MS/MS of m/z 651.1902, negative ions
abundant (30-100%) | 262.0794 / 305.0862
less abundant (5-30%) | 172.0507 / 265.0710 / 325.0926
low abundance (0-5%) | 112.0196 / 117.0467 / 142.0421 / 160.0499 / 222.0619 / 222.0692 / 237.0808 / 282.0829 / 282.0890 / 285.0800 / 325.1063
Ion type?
[2M-H]-
Which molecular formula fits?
C14H13F3N4O2
Composition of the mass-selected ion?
C28H25F6N8O4-
Elucidated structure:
NC(=O)C1CN(C(=O)c2ccc3[nH]cnc3c2)CC1C(F)(F)F
Which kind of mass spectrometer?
Bruker timsTOF Pro 2
Which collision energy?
60 eV
CCS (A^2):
240.2
